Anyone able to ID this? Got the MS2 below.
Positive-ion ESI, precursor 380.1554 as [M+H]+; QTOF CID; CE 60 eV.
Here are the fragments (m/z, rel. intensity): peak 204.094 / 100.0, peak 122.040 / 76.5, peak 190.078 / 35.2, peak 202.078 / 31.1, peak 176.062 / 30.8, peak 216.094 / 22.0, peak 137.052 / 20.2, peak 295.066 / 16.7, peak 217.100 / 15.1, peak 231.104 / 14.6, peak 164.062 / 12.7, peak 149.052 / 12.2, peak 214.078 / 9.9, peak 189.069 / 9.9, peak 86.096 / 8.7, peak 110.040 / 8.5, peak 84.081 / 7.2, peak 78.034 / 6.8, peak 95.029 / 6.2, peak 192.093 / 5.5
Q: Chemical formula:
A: C17H22FN5O2S
Q: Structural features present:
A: sulfonamide, benzene ring, piperidine, aryl fluoride
Q: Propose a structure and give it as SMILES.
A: O=S(=O)(NC1CCc2nnc(-c3ccc(F)cc3)n2C1)N1CCCCC1
